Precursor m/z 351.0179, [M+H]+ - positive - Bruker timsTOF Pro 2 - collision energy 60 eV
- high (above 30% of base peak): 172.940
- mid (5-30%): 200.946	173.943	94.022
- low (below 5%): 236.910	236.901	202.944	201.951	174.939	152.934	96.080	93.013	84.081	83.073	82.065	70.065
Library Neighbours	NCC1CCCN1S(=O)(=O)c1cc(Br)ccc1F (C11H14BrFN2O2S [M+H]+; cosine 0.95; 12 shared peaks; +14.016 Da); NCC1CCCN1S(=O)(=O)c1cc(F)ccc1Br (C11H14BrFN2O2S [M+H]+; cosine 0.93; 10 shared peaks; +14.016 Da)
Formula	C12H16BrFN2O2S
Fragments	172.940 C6H3BrF+; 96.080 C6H10N+; 94.022 C6H3F+; 84.081 C5H10N+
Smiles	CNCC1CCCN1S(=O)(=O)c1ccc(F)c(Br)c1
